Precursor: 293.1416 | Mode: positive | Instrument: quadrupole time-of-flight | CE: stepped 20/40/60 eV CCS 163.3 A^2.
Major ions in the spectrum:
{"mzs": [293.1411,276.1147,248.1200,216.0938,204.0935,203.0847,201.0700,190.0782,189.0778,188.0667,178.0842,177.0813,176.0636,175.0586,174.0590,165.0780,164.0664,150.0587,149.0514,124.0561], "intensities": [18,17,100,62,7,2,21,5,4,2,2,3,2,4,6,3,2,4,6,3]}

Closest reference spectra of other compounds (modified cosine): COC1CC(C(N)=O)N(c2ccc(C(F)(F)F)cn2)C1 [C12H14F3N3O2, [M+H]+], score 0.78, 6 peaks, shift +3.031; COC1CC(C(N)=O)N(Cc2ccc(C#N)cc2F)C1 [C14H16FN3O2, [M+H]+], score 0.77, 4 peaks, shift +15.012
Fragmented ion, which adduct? [M+H]+
Provide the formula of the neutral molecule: C14H17FN4O2
Main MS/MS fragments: 276.1147 C14H15FN3O2+; 248.1200 C13H15FN3O+; 216.0938 C12H11FN3+; 204.0935 C11H11FN3+; 149.0514 C8H6FN2+
What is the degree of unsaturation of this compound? 8
Proposed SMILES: n1c(N2CC(OC)CC2C(N)=O)n(C)c2cccc(F)c12
